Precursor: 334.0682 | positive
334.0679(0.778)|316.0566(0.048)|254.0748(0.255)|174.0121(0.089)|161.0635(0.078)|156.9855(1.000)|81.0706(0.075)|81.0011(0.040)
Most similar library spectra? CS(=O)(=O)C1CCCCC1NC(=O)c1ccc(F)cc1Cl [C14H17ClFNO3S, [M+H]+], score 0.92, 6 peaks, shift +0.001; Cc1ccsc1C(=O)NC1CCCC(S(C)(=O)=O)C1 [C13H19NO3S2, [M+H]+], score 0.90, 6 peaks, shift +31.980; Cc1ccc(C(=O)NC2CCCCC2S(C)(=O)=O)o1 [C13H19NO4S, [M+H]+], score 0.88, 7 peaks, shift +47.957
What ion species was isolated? [M+H]+
Candidate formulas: C14H17ClFNO3S (+2.3 ppm), C10H16ClN7S2 (+3.6 ppm), C13H12N5O4P (-5.3 ppm); 86 CHNOPSFCl formulas within 10 ppm
Formula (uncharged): C14H17ClFNO3S
Structure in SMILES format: CS(=O)(=O)C1CCCCC1NC(=O)c1ccc(Cl)c(F)c1
Which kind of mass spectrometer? Bruker timsTOF Pro 2
Which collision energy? 20 eV
Collision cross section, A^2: 170.2
